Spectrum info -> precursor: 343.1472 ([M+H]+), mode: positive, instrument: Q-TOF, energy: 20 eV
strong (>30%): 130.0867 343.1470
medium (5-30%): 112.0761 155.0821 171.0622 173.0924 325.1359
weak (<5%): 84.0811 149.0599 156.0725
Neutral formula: C16H20F2N2O4. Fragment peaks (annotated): 173.0924 C7H13N2O3+, 171.0622 C9H9F2O+, 155.0821 C7H11N2O2+, 130.0867 C6H12NO2+, 112.0761 C6H10NO+. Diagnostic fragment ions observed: 84.0811 = tetrahydropyridinium (piperidine type). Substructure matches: carboxylic acid; urea; benzene ring; piperidine. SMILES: CC(NC(=O)N1CCCC(C(=O)O)C1)c1cccc(OC(F)F)c1.
